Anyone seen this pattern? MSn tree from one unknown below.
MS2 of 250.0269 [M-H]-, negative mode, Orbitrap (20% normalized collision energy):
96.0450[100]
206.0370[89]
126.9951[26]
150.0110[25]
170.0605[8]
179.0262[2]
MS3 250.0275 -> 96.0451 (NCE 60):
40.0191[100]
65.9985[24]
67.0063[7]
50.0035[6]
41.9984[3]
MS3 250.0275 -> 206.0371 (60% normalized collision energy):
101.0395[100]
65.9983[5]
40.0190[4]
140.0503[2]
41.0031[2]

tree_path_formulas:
C12H9ClNO3- -(C7H3ClO2)-> C5H6NO-
C12H9ClNO3- -(CO2)-> C11H9ClNO-
formula: C12H10ClNO3
smiles: o1nc(-c2ccccc2Cl)c(C(=O)O)c1CC
